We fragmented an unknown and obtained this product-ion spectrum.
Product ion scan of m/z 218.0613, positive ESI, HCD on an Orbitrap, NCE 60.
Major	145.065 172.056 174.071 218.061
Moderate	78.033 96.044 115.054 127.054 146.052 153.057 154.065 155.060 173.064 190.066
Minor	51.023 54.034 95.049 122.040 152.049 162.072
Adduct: [M+H]+
Formula: C12H8FNO2
Groups: carboxylic acid; benzene ring; pyridine; aryl fluoride
Smiles: O=C(O)c1ccc(-c2ccncc2)c(F)c1
